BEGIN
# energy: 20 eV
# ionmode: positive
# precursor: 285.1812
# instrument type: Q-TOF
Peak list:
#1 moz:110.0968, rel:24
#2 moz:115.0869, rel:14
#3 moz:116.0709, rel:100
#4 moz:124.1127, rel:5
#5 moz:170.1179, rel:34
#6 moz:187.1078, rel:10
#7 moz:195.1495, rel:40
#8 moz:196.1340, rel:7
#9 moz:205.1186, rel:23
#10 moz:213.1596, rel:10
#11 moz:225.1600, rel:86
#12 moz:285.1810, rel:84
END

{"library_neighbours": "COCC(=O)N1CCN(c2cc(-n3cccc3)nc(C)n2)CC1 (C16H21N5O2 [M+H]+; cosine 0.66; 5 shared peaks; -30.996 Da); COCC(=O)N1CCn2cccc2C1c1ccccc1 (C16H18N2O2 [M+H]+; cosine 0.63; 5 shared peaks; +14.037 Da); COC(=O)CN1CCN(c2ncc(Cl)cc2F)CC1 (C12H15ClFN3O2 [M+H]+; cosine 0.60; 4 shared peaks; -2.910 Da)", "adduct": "[M+H]+", "formula": "C14H24N2O4", "fragments": "225.1600 C12H21N2O2+, 195.1495 C11H19N2O+, 170.1179 C9H16NO2+, 116.0709 C5H10NO2+, 110.0968 C7H12N+", "smiles": "COCC(=O)N1CCN(C(=O)COC)C2CCCCC21"}
